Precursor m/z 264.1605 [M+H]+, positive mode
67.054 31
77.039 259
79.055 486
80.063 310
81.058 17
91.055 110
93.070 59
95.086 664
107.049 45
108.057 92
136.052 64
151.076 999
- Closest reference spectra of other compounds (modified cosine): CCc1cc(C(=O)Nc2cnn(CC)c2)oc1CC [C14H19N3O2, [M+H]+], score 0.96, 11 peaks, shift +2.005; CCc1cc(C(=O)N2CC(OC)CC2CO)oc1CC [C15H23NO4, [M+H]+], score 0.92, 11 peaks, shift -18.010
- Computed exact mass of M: 263.1521
- Suggest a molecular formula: C15H21NO3
- Formula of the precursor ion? C15H22NO3+
- Canonical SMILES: c1(CC)oc(C(=O)NC2CCOC2C=C)cc1CC
- Which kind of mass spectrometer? Bruker timsTOF Pro 2
- Which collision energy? 60 eV
- CCS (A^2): 163.4
